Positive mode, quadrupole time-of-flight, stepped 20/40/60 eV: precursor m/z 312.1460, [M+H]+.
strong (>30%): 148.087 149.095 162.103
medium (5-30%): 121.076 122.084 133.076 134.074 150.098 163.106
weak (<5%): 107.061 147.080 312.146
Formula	C16H17N5O2
Smiles	C1Cc2cnc(C)nc2CN1Cc1nnc(-c2occc2C)o1
